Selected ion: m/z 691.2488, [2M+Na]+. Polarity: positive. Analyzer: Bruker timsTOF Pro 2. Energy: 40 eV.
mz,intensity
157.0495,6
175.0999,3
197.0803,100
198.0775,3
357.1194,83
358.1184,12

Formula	C16H14N8O
Fragments	357.1194 C16H14N8NaO+, 197.0803 C9H10N4Na+, 157.0495 C6H6N4Na+
Smiles	O=C(NCc1nncn1-c1ccccc1)Nc1nc2ccccn2n1
